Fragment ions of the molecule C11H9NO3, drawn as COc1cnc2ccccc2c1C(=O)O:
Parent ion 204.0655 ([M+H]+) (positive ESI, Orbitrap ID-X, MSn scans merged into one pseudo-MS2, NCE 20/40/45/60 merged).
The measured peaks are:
**big peaks** 89.0385,90.0464,116.0494,117.0572,128.0494,132.0444,144.0443,204.0655
